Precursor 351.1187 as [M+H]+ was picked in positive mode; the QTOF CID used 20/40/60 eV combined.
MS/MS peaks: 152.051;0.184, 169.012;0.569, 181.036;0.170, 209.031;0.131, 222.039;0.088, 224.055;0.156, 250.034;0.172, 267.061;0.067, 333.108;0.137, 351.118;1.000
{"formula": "C17H19FN2O3S", "groups": "amide, alcohol, methoxy, benzene ring, thiazole, aryl fluoride", "smiles": "COc1ccc(-c2nc(C)c(C(=O)NCC(O)C3CC3)s2)c(F)c1"}
